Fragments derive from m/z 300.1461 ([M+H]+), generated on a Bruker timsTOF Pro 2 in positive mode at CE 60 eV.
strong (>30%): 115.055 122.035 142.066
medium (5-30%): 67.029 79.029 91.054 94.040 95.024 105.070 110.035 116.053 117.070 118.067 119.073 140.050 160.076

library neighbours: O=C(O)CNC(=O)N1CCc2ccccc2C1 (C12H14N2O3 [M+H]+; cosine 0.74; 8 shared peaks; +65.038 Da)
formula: C15H17N5O2
fragments: 142.066 C10H8N+, 140.050 C10H6N+, 122.035 C5H4N3O+, 117.070 C9H9+, 115.055 C9H7+, 105.070 C8H9+, 95.024 C4H3N2O+, 91.054 C7H7+
smiles: NC(=O)Cn1cc(NC(=O)N2CCc3ccccc3C2)cn1
